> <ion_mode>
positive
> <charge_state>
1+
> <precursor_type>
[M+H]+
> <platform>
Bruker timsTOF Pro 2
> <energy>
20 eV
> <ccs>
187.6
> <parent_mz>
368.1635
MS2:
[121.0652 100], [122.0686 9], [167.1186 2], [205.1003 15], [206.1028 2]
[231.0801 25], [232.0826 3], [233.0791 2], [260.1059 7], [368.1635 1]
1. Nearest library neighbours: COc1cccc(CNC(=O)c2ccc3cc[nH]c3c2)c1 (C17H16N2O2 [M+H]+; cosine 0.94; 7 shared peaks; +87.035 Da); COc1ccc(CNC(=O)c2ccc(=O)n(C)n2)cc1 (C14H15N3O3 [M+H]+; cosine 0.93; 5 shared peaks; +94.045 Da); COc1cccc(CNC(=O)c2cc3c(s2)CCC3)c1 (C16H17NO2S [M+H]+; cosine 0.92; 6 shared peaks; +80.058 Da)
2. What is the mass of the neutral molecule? 367.1566
3. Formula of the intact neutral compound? C17H25N3O4S
4. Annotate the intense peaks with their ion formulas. 260.1059 C10H18N3O3S+; 231.0801 C9H15N2O3S+; 205.1003 C8H17N2O2S+; 121.0652 C8H9O+
5. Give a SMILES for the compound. COc1ccc(CNC(=O)N2CCC(S(=O)(=O)N3CCCC3)C2)cc1
